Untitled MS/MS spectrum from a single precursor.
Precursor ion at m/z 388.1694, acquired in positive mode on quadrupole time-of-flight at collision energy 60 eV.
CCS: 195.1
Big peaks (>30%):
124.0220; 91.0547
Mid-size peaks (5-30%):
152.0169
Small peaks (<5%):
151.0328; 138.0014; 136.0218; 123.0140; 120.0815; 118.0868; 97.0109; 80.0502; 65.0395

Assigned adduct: [M+H]+. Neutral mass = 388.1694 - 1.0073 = 387.1621 Da.
Exam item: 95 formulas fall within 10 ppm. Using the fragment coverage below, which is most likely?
C13H25N9OS2 -0.6 ppm, 100%
C20H25N3O3S +1.2 ppm, 100%
C17H23F2N3O5 +4.0 ppm, 100%
Although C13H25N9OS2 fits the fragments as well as C20H25N3O3S does, the formula is C20H25N3O3S (+1.2 ppm, RDBE 10).
Diagnostic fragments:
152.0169 C7H6NOS+, loss of C13H20N2O2
151.0328 C7H7N2S+, loss of C13H19NO3
124.0220 C6H6NS+, loss of C14H20N2O3
123.0140 C6H5NS+, loss of C14H21N2O3
91.0547 C7H7+, loss of C13H19N3O3S; benzyl/tropylium
80.0502 C5H6N+, loss of C15H20N2O3S
Substructures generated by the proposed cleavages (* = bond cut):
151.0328 *C1CN(*)CC1c1nccs1
91.0547 *Cc1ccccc1
The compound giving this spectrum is rac-1-[(3R,4R)-1-benzyl-4-(1,3-thiazol-2-yl)pyrrolidine-3-carbonyl]-3-(methoxymethyl)azetidin-3-ol, C20H25N3O3S, SMILES COCC1(O)CN(C(=O)C2CN(Cc3ccccc3)CC2c2nccs2)C1.
